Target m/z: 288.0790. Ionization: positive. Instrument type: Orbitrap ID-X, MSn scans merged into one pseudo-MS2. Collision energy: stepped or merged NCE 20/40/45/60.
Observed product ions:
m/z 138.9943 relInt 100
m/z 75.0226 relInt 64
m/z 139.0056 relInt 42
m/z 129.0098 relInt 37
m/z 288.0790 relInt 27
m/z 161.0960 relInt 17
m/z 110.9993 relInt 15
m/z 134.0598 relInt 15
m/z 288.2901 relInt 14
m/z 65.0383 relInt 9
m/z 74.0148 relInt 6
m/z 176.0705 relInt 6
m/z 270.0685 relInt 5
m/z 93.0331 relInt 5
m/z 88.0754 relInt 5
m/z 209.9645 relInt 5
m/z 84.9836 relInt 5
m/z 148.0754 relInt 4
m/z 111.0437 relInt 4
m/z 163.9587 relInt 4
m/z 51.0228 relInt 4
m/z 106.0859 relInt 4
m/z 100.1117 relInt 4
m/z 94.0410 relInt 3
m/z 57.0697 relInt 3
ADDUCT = [M+H]+
FORMULA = C16H14ClNO2
NAME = SMER18
SMILES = CC(=CC(=O)c1ccc(Cl)cc1)Nc1cccc(O)c1
